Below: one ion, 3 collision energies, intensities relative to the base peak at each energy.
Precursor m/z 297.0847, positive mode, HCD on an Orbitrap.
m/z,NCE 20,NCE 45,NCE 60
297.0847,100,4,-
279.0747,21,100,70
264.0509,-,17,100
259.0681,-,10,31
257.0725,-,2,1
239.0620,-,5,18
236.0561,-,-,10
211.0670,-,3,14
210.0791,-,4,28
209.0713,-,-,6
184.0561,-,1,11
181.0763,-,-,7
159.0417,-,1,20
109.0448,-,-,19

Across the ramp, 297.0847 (C14H12F3N2O2+) is the base peak at the low end and 264.0509 (C13H7F3N2O+) at the high end.
Adduct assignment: [M+H]+
Note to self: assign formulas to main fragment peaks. 279.0747 C14H10F3N2O+; 264.0509 C13H7F3N2O+; 259.0681 C14H9F2N2O+; 239.0620 C14H8FN2O+; 236.0561 C12H7F3N2+; 211.0670 C13H8FN2+; 210.0791 C13H10N2O+; 159.0417 C8H6F3+
Formula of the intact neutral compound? C14H11F3N2O2
What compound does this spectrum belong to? Flunixin
Tentative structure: Cc1c(Nc2ncccc2C(=O)O)cccc1C(F)(F)F
